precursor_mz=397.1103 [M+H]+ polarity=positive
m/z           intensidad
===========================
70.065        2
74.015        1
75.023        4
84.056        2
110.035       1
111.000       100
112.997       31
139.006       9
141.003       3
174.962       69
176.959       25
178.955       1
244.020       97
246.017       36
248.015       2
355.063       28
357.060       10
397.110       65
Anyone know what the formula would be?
C17H21ClN4O3S
Key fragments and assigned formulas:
355.063 C14H16ClN4O3S+, 244.020 C10H11ClNO2S+, 174.962 C6H4ClO2S+, 111.000 C6H4Cl+, 75.023 C6H3+
Structure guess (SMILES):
CC(C)n1nccc1NC(=O)C1CCCN1S(=O)(=O)c1ccc(Cl)cc1
Chemical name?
1-(4-chlorobenzenesulfonyl)-N-[1-(propan-2-yl)-1H-pyrazol-5-yl]pyrrolidine-2-carboxamide
MS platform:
Bruker timsTOF Pro 2
Collision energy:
stepped 20/40/60 eV
CCS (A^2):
190.9
